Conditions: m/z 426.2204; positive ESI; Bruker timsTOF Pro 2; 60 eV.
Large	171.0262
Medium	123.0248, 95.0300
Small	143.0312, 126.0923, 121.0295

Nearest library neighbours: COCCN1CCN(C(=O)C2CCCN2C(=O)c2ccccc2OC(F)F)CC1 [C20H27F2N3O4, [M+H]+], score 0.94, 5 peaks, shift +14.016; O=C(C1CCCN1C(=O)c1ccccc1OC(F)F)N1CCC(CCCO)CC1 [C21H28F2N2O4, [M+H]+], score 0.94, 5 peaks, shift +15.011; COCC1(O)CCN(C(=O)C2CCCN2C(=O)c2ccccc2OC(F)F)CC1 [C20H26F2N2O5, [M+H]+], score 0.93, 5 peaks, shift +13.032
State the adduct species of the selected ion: [M+H]+
Molecule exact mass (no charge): 425.2126
What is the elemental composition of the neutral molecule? C21H29F2N3O4
Main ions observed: 171.0262 C8H5F2O2+
Unsaturation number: 8
Give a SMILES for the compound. CC1(C)CN(C(=O)C2CCCN2C(=O)c2ccccc2OC(F)F)CCN1CCO
